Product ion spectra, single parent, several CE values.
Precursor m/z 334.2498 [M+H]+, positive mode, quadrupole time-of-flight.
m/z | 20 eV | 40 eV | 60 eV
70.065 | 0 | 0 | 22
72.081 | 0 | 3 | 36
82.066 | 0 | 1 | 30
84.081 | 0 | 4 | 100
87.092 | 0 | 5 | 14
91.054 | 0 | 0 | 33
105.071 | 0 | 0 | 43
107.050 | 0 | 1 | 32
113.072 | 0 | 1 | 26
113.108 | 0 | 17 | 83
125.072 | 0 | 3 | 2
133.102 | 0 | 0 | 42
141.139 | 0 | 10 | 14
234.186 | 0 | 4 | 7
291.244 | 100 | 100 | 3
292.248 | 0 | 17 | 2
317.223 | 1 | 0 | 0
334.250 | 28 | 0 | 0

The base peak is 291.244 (C18H31N2O+) when the collision energy is low and 84.081 (C5H10N+) when it is high.
1. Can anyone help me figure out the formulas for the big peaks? 291.244 C18H31N2O+; 141.139 C8H17N2+; 133.102 C10H13+; 113.108 C6H13N2+; 113.072 C5H9N2O+; 107.050 C7H7O+; 105.071 C8H9+; 91.054 C7H7+
2. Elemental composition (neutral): C19H31N3O2
3. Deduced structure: C(C)(C)(C)c1cccc(OCCCN2CCCN(C(N)=O)CC2)c1
